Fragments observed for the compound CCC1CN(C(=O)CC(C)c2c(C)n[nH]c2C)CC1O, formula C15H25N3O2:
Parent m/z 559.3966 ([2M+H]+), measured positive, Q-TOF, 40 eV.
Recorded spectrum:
S, 30-100% at m/z 280.203 [C15H26N3O2+].
M, 5-30% at m/z 116.106 [C6H14NO+], 123.093 [C7H11N2+].
W, 0-5% at m/z 165.103 [C9H13N2O+].
